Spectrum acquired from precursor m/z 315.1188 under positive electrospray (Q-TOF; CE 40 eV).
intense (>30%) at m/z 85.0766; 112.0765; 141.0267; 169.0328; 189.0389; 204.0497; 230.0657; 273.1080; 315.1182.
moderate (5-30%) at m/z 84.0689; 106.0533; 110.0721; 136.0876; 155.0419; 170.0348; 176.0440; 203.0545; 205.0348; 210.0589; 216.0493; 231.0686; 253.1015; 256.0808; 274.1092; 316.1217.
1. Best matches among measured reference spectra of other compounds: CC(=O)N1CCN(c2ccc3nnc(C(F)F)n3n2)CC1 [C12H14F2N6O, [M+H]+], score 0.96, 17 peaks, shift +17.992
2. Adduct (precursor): [M+H]+
3. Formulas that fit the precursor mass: C13H18N2O7 (+0.4 ppm), C14H16F6O (+3.1 ppm), C12H13F3N6O (+3.9 ppm); 52 CHNOPSFCl formulas within 10 ppm
4. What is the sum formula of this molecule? C12H13F3N6O
5. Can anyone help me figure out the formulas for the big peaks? 273.1080 C10H12F3N6+, 230.0657 C8H7F3N5+, 112.0765 C6H10NO+
6. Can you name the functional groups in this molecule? amide; piperazine; trifluoromethyl
7. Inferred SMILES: CC(=O)N1CCN(c2ccc3nnc(C(F)(F)F)n3n2)CC1
